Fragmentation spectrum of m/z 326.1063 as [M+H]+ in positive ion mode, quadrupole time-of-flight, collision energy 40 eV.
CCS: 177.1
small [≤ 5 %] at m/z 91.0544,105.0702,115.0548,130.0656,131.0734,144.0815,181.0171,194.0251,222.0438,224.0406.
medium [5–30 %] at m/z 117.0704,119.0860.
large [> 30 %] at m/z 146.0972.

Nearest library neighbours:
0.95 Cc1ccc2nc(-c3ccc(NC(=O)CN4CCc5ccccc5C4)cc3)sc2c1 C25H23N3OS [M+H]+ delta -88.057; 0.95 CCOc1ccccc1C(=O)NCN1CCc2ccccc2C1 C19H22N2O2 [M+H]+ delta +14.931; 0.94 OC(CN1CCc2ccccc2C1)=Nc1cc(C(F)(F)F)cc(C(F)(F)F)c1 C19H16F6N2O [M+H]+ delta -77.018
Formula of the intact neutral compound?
C18H16ClN3O
Q: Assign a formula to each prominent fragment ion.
222.0438 C10H9ClN3O+; 146.0972 C10H12N+; 131.0734 C9H9N+; 119.0860 C9H11+; 117.0704 C9H9+
Structure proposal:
O=c1[nH]c(CN2CCc3ccccc3C2)nc2cc(Cl)ccc12
